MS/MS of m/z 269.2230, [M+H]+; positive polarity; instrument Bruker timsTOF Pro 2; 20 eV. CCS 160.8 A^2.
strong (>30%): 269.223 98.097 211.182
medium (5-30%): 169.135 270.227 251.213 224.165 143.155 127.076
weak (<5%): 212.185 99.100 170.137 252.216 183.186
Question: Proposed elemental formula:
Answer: C15H28N2O2
Question: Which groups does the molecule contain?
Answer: amide; secondary amine; piperidine
Question: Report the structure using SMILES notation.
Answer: CCNCC1CCN(C(=O)C2CCOC2CC)CC1
